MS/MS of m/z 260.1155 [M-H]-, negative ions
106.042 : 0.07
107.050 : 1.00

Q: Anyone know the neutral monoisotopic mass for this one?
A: 261.1226
Q: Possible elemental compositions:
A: C12H15N5O2 (+0.8 ppm), C9H16FN5O3 (-3.6 ppm), C7H15F4N5O (+5.8 ppm), C11H20ClN3O2 (-6.2 ppm); 11 CHNOPSFCl formulas within 10 ppm
Q: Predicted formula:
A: C12H15N5O2
Q: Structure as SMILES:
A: Cc1ccc(OCCNC(=O)Cn2cnnn2)cc1
Q: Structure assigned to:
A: N-[2-(4-methylphenoxy)ethyl]-2-(1H-1,2,3,4-tetrazol-1-yl)acetamide
Q: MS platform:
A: Bruker timsTOF Pro 2
Q: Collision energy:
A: 60 eV
Q: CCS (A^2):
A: 184.6
